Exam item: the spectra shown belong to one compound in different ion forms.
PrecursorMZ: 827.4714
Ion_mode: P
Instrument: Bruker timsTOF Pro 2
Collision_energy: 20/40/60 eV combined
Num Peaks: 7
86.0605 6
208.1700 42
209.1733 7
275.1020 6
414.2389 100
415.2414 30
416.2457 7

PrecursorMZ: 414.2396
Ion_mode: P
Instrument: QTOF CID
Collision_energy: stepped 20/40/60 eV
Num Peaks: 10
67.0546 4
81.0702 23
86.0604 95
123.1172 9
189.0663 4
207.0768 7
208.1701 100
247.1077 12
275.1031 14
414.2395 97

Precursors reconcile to 413.2321 from 827.4714 as [2M+H]+, 413.2323 from 414.2396 as [M+H]+.
Question: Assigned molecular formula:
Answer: C23H31N3O4
Question: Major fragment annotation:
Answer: from the [2M+H]+ precursor, 414.2389 C23H32N3O4+, 275.1020 C14H15N2O4+, 208.1700 C13H22NO+, 86.0605 C4H8NO+
Question: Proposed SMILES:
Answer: COc1cc2ncn(CCCC(=O)NC(C)C3CC4CCC3C4)c(=O)c2cc1OC
Question: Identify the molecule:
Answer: N-(1-{bicyclo[2.2.1]heptan-2-yl}ethyl)-4-(6,7-dimethoxy-4-oxo-3,4-dihydroquinazolin-3-yl)butanamide
